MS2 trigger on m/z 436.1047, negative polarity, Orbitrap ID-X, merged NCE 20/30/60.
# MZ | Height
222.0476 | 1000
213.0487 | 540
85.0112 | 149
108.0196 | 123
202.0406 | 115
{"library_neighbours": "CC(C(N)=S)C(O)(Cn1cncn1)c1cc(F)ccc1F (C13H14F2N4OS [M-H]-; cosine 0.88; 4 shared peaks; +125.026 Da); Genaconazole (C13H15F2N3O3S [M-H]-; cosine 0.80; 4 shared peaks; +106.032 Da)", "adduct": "[M-H]-", "formula": "C22H17F2N5OS", "precursor_ion": "C22H16F2N5OS-", "fragments": "213.0487 C12H9N2S-", "class": "Benzene and substituted derivatives / Phenylpropanes", "groups": "alcohol; nitrile; benzene ring; thiazole; aryl fluoride", "smiles": "CC(c1nc(-c2ccc(C#N)cc2)cs1)C(O)(Cn1cncn1)c1cc(F)ccc1F", "name": "Isavuconazole"}
